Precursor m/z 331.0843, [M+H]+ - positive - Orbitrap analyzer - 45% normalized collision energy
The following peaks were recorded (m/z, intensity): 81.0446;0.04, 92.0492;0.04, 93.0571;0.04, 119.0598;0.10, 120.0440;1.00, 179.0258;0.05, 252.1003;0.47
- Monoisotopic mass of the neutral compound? 330.0787
- Interpret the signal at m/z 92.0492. C6H6N+
- Proposed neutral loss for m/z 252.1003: CH3O2S
- Formula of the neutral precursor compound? C15H14N4O3S
- DBE: 11
- Molecular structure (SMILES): CS(=O)(=O)Nc1ccc(-c2nc(Cc3cccnc3)no2)cc1
